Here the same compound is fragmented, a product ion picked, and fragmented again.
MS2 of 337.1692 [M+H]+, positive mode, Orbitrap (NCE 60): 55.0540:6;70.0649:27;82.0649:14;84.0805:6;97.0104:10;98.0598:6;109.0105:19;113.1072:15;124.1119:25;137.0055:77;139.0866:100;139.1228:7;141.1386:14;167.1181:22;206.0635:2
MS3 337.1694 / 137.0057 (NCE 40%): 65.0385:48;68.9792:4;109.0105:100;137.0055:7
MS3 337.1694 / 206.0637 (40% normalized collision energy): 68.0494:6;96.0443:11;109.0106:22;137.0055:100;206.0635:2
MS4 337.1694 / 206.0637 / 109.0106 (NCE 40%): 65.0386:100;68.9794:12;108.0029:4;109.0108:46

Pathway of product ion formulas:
C16H25N4O2S+, minus C9H20N4O gives C7H5OS+
C16H25N4O2S+, minus C5H13N3O gives C11H12NOS+, minus C5H7NO gives C6H5S+
Formula	C16H24N4O2S
Smiles	NC(=O)NC(CC(=O)N1CCC(N2CCCC2)C1)c1cccs1
